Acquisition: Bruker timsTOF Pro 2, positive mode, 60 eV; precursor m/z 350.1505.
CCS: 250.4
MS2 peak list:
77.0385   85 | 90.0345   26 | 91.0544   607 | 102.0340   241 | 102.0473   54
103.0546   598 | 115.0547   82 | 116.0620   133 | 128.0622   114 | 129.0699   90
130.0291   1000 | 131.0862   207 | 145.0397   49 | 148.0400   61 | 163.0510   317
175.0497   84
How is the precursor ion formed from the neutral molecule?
[M+H]+
Neutral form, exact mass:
349.1426
Which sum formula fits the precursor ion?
C20H20N3O3+
Assign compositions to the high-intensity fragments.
130.0291 C8H4NO+, 103.0546 C8H7+, 91.0544 C7H7+
Give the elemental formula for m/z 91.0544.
C7H7+
What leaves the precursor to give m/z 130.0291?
C12H16N2O2
Any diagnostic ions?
77.0385 = phenyl
Neutral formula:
C20H19N3O3
What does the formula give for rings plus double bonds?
13
What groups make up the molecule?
amide, benzene ring
2D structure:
O=C(Cn1[nH]c(=O)c2ccccc2c1=O)NC1(c2ccccc2)CCC1
Proposed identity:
2-(1,4-dioxo-1,2,3,4-tetrahydrophthalazin-2-yl)-N-(1-phenylcyclobutyl)acetamide
